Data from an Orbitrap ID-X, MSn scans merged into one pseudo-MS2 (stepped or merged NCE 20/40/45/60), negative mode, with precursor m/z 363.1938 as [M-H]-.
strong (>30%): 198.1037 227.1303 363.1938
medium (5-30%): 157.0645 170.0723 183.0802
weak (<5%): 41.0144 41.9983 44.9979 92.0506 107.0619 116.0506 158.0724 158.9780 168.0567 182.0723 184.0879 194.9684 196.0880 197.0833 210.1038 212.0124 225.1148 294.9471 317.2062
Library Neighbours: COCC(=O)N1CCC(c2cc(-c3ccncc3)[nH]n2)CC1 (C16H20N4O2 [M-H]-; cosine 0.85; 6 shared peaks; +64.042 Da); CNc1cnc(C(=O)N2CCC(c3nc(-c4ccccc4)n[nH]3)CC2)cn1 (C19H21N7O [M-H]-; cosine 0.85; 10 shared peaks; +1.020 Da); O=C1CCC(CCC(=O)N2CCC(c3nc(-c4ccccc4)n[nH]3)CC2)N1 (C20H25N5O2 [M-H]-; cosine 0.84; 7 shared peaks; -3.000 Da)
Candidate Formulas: C12H25F5N6O (+0.2 ppm), C20H24N6O (-0.2 ppm), C19H34ClFOS (+2.2 ppm); 22 CHNOPSFCl formulas within 5 ppm
Formula: C20H24N6O
Fragments: 227.1303 C13H15N4-; 225.1148 C13H13N4-; 198.1037 C12H12N3-; 196.0880 C12H10N3-; 183.0802 C11H9N3-; 182.0723 C11H8N3-; 170.0723 C10H8N3-; 157.0645 C9H7N3-
Smiles: c1ccccc1-c1n[nH]c(C2CCN(C(=O)C(C)(C)c3cnc[nH]3)CC2)n1
